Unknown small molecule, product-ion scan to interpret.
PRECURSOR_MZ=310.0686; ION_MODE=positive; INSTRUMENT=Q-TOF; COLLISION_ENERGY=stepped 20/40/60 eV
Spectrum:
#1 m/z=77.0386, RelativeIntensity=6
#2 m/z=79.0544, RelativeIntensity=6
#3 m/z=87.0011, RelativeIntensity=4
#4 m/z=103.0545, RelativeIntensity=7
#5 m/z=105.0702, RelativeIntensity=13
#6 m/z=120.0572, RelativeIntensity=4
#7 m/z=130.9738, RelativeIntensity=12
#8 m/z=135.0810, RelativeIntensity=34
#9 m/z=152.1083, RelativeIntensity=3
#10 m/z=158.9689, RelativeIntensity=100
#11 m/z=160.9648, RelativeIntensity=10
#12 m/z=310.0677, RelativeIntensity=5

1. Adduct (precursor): [M+H]+
2. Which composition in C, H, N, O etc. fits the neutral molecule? C13H15N3O2S2
3. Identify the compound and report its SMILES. COc1ccc(CCNC(=O)CSc2nncs2)cc1
